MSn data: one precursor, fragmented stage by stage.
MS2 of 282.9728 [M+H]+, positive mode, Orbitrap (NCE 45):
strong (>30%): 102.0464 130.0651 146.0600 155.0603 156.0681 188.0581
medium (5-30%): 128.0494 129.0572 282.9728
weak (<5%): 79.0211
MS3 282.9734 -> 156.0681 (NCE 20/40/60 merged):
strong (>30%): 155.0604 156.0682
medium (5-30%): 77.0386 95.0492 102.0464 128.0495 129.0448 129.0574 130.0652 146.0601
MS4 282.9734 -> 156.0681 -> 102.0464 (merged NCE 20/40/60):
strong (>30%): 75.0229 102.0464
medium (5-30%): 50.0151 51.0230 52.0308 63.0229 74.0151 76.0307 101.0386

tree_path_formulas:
C10H8IN2+ -(I)-> C10H8N2+ -(C2H2N2)-> C8H6+
- What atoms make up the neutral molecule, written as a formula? C10H7IN2
- Structure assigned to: 4-iodo-6-phenylpyrimidine
- Tentative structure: Ic1cc(-c2ccccc2)ncn1
